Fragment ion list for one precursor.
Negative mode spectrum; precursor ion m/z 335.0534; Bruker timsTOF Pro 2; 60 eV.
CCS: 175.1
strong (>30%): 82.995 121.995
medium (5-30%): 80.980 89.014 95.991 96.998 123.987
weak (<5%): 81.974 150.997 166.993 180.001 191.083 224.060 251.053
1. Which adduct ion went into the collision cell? [M-H]-
2. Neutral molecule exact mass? 336.0602
3. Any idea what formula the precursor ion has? C15H15N2O3S2-
4. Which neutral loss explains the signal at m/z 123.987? C10H13NO2S
5. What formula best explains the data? C15H16N2O3S2
6. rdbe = 9
7. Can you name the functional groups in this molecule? amide; thiophene
8. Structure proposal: O=C(Nc1sccc1C(=O)NCC1CCCO1)c1cccs1
